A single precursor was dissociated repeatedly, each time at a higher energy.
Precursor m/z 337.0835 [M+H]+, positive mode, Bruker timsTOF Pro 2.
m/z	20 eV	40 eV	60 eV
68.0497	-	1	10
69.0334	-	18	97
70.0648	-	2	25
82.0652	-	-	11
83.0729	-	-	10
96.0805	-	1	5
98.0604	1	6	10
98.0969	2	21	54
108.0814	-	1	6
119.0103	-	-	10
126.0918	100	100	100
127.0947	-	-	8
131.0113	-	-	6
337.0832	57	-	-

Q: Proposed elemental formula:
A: C13H15F3N2O3S
Q: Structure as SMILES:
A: CC(CN1CCCC1=O)NS(=O)(=O)c1cc(F)c(F)cc1F
